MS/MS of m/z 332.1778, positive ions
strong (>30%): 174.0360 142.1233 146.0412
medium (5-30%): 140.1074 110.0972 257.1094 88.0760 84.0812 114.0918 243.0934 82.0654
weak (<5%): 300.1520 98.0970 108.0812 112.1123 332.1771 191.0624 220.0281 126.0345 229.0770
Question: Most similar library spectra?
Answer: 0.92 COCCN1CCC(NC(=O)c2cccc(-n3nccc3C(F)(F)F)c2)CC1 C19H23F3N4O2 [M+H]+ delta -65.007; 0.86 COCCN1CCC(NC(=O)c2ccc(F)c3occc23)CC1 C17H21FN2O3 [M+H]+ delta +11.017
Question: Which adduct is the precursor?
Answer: [M+H]+
Question: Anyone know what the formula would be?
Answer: C18H22FN3O2
Question: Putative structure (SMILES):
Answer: COCCN1CCC(NC(=O)c2cnc3c(F)cccc3c2)CC1
Question: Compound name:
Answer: 8-fluoro-N-[1-(2-methoxyethyl)piperidin-4-yl]quinoline-3-carboxamide
Question: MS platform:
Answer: Bruker timsTOF Pro 2
Question: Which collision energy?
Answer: 40 eV
Question: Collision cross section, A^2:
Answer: 182.6
